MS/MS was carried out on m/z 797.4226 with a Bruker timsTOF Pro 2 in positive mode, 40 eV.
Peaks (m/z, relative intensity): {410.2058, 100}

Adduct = [2M+Na]+
Formula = C21H29N3O4
Fragments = 410.2058 C21H29N3NaO4+
